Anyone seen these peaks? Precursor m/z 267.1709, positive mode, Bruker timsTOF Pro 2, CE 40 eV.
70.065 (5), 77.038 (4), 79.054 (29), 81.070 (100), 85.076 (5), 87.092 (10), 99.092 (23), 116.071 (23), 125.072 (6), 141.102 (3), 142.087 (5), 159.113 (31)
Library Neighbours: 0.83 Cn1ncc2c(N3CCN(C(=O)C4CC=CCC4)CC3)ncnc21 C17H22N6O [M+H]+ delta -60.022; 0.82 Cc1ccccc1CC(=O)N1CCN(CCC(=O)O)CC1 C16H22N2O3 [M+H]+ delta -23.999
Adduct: [M+H]+
Formula: C14H22N2O3
Fragments: 159.113 C7H15N2O2+; 81.070 C6H9+; 79.054 C6H7+
Smiles: COCC(=O)N1CCN(C(=O)C2CC=CCC2)CC1
Name: 1-[4-(cyclohex-3-ene-1-carbonyl)piperazin-1-yl]-2-methoxyethan-1-one
